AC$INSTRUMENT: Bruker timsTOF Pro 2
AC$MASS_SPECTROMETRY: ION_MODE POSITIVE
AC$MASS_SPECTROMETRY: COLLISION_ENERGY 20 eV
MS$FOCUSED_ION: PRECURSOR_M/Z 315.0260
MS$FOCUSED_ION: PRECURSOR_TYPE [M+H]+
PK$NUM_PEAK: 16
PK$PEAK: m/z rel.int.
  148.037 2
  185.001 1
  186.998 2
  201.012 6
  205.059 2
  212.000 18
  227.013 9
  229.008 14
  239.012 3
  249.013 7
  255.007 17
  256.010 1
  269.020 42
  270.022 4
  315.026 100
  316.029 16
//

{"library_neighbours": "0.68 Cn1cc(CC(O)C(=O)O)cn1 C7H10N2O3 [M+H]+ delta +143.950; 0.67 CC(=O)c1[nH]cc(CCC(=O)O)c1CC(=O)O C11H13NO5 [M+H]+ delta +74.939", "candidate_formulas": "C9H9F3N2O5S (+0.9 ppm), C8H8F2N2O9 (-3.4 ppm), C8H12F5O3PS (+7.1 ppm), C7H13ClF2O9 (-9.2 ppm); 98 CHNOPSFCl formulas within 10 ppm", "formula": "C9H9F3N2O5S", "groups": "carboxylic acid; alcohol; sulfonamide; pyridine; trifluoromethyl", "smiles": "OC(CNS(=O)(=O)c1cccnc1C(F)(F)F)C(=O)O", "name": "(2S)-2-hydroxy-3-[2-(trifluoromethyl)pyridine-3-sulfonamido]propanoic acid"}
